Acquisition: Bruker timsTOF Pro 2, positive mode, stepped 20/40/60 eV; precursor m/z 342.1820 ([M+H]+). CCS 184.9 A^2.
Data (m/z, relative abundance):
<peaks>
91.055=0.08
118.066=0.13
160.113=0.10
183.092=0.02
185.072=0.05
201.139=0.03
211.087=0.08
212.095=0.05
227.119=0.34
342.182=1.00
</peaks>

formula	C19H23N3O3
groups	carboxylic acid, amide, benzene ring, pyrrolidine, pyrazole
smiles	Cc1ccc(-n2ncc(C(=O)N3CCC(C(=O)O)C3)c2C(C)C)cc1
